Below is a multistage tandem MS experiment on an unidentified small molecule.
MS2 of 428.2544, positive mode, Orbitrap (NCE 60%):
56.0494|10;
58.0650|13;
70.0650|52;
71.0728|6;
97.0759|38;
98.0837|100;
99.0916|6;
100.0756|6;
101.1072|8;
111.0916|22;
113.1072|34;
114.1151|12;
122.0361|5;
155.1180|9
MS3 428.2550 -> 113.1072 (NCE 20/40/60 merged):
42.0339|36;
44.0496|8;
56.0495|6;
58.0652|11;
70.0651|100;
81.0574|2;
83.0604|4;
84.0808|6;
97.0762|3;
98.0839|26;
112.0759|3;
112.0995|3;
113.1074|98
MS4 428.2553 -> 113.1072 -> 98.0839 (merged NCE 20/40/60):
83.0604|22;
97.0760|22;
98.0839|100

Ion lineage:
C24H34N3O4+ -(C18H21NO4)-> C6H13N2+ -(CH3)-> C5H10N2+
Adduct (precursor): [M+H]+
What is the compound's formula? C24H33N3O4
Can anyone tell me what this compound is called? ranolazine
Q: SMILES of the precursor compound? COc1ccccc1OCC(O)CN1CCN(CC(=O)Nc2c(C)cccc2C)CC1
